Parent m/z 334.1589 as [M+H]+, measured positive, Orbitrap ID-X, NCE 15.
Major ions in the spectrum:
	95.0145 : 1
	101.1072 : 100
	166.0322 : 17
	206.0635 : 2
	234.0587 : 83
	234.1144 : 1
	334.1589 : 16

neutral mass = 333.1511
formula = C17H23N3O2S
smiles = Cc1sc(NC(=O)c2ccco2)c(CN2CCN(C)CC2)c1C
